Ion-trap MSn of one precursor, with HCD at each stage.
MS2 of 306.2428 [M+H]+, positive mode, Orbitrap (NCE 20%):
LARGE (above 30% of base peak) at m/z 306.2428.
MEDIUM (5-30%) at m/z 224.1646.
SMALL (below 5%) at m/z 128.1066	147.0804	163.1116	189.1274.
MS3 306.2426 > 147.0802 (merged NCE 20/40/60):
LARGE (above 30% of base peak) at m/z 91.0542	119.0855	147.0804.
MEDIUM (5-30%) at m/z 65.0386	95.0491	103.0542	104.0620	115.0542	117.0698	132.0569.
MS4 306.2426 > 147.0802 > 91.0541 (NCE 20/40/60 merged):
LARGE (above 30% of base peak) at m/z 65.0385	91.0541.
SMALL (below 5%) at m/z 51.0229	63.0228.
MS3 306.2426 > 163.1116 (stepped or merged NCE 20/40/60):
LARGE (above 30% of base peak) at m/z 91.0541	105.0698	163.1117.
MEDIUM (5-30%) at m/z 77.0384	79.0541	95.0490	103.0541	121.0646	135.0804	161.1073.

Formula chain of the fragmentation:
C19H32NO2+ -(C9H21NO)-> C10H11O+ -(C3H4O)-> C7H7+
C19H32NO2+ -(C8H17NO)-> C11H15O+
Formula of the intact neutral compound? C19H31NO2. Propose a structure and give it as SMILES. CC(C)c1ccc(C)cc1OCC(O)CNC1CCCCC1.
